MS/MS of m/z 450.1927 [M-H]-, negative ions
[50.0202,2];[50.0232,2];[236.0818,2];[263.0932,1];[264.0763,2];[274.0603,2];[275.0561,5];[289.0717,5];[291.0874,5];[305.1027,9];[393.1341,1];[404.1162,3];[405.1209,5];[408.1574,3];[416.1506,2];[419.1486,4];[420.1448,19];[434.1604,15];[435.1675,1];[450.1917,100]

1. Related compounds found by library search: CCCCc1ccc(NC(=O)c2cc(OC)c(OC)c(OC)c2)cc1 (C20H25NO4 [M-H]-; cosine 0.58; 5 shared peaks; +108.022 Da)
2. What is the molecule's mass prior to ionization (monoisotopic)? 451.2008
3. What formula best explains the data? C27H25N5O2
4. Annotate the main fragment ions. 434.1604 C26H20N5O2-; 420.1448 C25H18N5O2-; 419.1486 C26H19N4O2-; 305.1027 C17H13N4O2-; 291.0874 C16H11N4O2-; 289.0717 C16H9N4O2-
5. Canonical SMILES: COc1ccc2c(Nc3cc(NC(=O)c4cccc(C(C)(C)C#N)c4)ccc3C)ncnc2c1
6. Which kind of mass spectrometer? Orbitrap ID-X
7. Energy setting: stepped or merged NCE 20/45/60
